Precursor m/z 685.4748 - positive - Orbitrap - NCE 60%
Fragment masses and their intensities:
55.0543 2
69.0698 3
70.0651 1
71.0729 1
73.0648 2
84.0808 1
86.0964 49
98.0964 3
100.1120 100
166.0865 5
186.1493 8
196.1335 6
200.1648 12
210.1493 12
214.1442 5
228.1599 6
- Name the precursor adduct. [M+NH4]+
- Which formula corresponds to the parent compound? C35H61N3O9
- Structure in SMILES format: CCC(C)C1C(=O)OC(C(C)C)C(=O)N(C)C(C(C)C)C(=O)OC(C(C)C)C(=O)N(C)C(C(C)C)C(=O)OC(CC(C)C)C(=O)N1C
